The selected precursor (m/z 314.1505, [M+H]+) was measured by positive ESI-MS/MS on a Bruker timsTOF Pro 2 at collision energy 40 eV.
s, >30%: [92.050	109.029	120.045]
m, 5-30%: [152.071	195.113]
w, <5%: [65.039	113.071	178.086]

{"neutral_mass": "313.1426", "precursor_ion": "C17H20N3O3+", "formula": "C17H19N3O3", "rdbe": "10", "groups": "amide; pyridine; piperazine; furan", "smiles": "Cc1ccc(C(=O)N2CCN(C(=O)Cc3ccccn3)CC2)o1", "name": "1-[4-(5-methylfuran-2-carbonyl)piperazin-1-yl]-2-(pyridin-2-yl)ethan-1-one"}
